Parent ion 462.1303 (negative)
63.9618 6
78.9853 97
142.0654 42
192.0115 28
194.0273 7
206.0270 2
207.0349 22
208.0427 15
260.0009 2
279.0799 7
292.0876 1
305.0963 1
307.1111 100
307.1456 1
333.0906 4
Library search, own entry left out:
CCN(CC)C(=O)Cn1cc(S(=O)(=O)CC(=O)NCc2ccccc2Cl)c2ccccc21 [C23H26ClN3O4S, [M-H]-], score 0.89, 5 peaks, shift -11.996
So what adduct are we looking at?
[M-H]-
Candidate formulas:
C22H23F2N3O4S (-0.3 ppm), C22H26ClF4NOS (+3.5 ppm), C19H25Cl2F2N5O2 (+4.8 ppm); 147 CHNOPSFCl formulas within 5 ppm
What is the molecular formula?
C22H23F2N3O4S
Structure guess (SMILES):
CCN(CC)C(=O)Cn1cc(S(=O)(=O)CC(=O)Nc2ccc(F)cc2F)c2ccccc21
Instrument:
Orbitrap ID-X
Energy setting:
NCE 30%
